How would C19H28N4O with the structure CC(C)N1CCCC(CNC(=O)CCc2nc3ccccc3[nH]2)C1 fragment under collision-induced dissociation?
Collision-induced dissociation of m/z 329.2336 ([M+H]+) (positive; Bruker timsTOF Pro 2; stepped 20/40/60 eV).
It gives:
329.2340 (100), 173.0719 (57), 131.0615 (32), 145.0767 (11), 140.1441 (7), 157.1703 (7), 175.0875 (4), 98.0978 (3), 86.0975 (2), 138.1282 (2)
Collision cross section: 173.7
